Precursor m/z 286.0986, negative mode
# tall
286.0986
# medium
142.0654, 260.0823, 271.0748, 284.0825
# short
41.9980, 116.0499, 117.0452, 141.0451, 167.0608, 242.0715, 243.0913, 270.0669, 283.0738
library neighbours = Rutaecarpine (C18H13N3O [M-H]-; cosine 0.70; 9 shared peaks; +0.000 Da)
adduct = [M-H]-
candidate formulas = C18H13N3O (+0.1 ppm), C10H15ClFN7 (-1.0 ppm), C8H19F2N5S2 (+3.1 ppm), C8H22N3O4PS (-3.4 ppm), C15H14FN3O2 (-3.9 ppm); 17 CHNOPSFCl formulas within 5 ppm
formula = C18H13N3O
neutral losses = C2H2 (acetylene) to 260.0823
rdbe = 14
smiles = O=c1c2cnccc2cc2n1CCc1c-2[nH]c2ccccc12
name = Parvine
reported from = Sarcocephalus latifolius, Sarcocephalus pobeguinii, Nauclea parva, among others
instrument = Orbitrap ID-X
collision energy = merged NCE 20/60/75
